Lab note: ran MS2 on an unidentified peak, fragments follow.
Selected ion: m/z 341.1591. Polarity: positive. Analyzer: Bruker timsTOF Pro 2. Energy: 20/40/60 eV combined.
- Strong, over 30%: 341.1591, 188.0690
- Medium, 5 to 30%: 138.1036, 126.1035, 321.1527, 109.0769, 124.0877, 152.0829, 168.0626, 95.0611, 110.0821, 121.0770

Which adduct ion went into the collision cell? [M+H]+. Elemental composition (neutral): C16H19F3N4O. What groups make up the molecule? amide; aniline nitrogen; benzene ring; pyrazole; trifluoromethyl. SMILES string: c1(C)nn(C)c(C)c1NC(=O)CNc1cc(C(F)(F)F)ccc1C.
